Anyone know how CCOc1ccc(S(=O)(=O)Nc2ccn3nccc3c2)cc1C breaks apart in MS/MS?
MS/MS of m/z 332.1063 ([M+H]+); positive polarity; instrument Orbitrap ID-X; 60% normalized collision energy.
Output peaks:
79.041 (51), 105.044 (71), 106.052 (219), 132.055 (56, C7H6N3+), 133.063 (999, C7H7N3+)
